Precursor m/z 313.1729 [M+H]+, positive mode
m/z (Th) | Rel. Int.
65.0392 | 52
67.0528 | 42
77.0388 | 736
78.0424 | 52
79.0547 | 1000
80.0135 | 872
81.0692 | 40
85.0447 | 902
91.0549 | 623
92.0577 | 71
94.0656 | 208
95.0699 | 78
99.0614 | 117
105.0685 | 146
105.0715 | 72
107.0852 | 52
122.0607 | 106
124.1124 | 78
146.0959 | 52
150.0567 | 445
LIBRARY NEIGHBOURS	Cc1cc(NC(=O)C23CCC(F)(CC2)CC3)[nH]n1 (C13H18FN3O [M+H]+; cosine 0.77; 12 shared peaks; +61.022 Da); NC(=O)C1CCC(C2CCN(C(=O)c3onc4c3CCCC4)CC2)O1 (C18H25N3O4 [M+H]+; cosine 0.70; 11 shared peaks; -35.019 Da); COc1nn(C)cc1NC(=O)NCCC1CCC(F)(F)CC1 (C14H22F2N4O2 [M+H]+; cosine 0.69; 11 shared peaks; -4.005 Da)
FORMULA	C16H22F2N2O2
FRAGMENTS	150.0567 C8H8NO2+; 105.0685 C8H9+; 99.0614 C6H8F+; 94.0656 C6H8N+; 85.0447 C5H6F+; 80.0135 C4H2NO+; 79.0547 C6H7+; 77.0388 C6H5+
SMILES	O=C(NCCC1CCC(F)(F)CC1)c1onc2c1CCCC2
INSTRUMENT	Bruker timsTOF Pro 2
COLLISION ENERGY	60 eV
CCS	178.9
